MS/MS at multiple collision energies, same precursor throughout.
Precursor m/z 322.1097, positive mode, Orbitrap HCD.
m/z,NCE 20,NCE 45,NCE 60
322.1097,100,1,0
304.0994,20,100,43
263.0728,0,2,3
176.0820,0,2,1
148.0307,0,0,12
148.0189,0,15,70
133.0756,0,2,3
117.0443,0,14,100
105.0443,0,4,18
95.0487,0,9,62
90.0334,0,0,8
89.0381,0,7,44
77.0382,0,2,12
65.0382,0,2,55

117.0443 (C7H5N2+) becomes the base peak at high energy, while 322.1097 (C17H13FN5O+) holds that role at low energy.
adduct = [M+H]+
fragments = 304.0994 C17H11FN5+; 148.0189 C8H3FNO+; 117.0443 C7H5N2+; 77.0382 C6H5+
formula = C17H12FN5O
smiles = Cc1nc(NC(=O)c2ccc(C#N)cc2F)nn1-c1ccccc1
